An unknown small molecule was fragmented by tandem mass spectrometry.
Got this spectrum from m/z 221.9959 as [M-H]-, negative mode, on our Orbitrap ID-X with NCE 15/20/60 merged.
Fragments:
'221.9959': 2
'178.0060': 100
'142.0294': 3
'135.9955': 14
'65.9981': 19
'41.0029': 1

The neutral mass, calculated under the [M-H]- assumption, is 221.9959 + 1.0073 = 223.0032 Da.
formula_candidates=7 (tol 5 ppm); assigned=C10H6ClNO3; error=-2.0 ppm; rdbe=8
What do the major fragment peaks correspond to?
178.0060 C9H5ClNO-, loss of carbon dioxide (CO2)
65.9981 C3NO-, loss of C7H5ClO2
Assign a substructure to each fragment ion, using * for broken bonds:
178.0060 *c1cnoc1-c1ccc(Cl)cc1
65.9981 *c1cnoc1*
Assigned: 5-(4-chlorophenyl)-1,2-oxazole-4-carboxylic acid / C10H6ClNO3 / O=C(O)c1cnoc1-c1ccc(Cl)cc1
